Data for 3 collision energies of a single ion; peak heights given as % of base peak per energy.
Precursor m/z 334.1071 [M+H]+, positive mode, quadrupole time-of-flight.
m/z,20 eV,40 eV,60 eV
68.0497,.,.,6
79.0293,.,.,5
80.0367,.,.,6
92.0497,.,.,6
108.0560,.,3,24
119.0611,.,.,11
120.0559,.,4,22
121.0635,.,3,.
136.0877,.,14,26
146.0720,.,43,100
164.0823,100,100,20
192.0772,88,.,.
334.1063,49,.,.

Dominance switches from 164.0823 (C8H10N3O+) to 146.0720 (C8H8N3+) across the collision energy range.
Fragmentation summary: 192.0772 C9H10N3O2+, 164.0823 C8H10N3O+, 146.0720 C8H8N3+, 136.0877 C7H10N3+, 120.0559 C6H6N3+, 119.0611 C7H7N2+, 108.0560 C5H6N3+
Which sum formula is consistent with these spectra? C15H16ClN5O2
Connectivity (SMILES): O=C(NCc1ccc(Cl)cn1)C1CC(O)CN1c1ccncn1
Name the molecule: N-[(5-chloropyridin-2-yl)methyl]-4-hydroxy-1-(pyrimidin-4-yl)pyrrolidine-2-carboxamide
